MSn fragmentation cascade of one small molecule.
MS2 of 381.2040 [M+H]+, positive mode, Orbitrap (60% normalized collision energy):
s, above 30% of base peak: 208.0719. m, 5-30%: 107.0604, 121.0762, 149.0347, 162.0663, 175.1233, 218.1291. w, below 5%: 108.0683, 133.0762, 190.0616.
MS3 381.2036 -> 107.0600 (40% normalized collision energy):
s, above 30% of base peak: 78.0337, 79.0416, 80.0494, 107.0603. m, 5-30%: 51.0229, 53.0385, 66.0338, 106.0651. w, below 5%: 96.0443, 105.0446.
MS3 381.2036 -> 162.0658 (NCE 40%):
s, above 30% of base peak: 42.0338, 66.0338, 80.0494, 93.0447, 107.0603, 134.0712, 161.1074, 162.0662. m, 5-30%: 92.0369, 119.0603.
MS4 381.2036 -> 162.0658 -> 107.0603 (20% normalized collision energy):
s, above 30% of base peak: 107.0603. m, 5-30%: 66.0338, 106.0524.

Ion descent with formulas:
C20H25N6O2+ -(C14H18N4O2)-> C6H7N2+
C20H25N6O2+ -(C12H17N3O)-> C8H8N3O+ -(C2HNO)-> C6H7N2+
- What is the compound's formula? C20H24N6O2
- Molecular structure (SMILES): C1CN(c2ccncc2)CCC1CNC(=O)c1cn(C)c2c(cnn2C)c1=O
